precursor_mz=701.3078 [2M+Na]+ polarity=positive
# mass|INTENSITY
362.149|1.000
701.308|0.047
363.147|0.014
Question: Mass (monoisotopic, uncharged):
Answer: 339.1583
Question: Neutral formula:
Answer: C19H21N3O3
Question: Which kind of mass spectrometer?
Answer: Bruker timsTOF Pro 2
Question: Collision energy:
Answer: 20 eV
Question: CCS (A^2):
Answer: 262.5
